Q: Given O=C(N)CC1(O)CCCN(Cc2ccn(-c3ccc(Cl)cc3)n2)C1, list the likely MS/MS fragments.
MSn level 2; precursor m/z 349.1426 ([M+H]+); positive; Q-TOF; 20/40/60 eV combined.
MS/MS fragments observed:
{"masses": [111.000,129.057,150.011,151.018,155.061,156.068,164.027,191.038,331.133,349.143],
 "heights": [7,12,7,10,10,19,6,100,15,50],
 "ann": ["C6H4Cl+","","","","C10H7N2+","C10H8N2+","","C10H8ClN2+","C17H20ClN4O+","C17H22ClN4O2+"]}
CCS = 184.6
